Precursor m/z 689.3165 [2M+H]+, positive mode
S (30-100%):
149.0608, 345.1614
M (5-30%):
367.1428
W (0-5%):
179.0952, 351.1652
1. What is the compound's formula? C19H21FN2O3
2. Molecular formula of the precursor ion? C38H43F2N4O6+
3. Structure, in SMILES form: COc1ccc(C(=O)NCCNC(=O)Cc2ccc(F)cc2)c(C)c1
4. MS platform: Bruker timsTOF Pro 2
5. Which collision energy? stepped 20/40/60 eV
6. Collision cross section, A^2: 264.4
